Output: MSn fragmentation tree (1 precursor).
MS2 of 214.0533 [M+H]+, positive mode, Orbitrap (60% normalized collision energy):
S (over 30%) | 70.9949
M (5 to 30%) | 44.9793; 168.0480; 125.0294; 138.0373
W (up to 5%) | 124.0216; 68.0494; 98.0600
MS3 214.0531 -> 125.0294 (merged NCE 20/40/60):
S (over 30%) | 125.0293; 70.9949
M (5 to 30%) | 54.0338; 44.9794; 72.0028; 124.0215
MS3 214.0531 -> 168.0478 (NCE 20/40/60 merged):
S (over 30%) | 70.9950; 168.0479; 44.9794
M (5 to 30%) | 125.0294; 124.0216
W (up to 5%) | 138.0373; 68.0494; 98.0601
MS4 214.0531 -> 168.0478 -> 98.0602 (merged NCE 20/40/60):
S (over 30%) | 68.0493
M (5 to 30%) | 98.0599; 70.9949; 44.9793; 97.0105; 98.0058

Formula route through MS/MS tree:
C9H12NO3S+ -(C3H5O3)-> C6H7NS+
C9H12NO3S+ -(CH2O2)-> C8H10NOS+
- Write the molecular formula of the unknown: C9H11NO3S
- Structure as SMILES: OC(=O)Cc1csc(C2CCOC2)n1
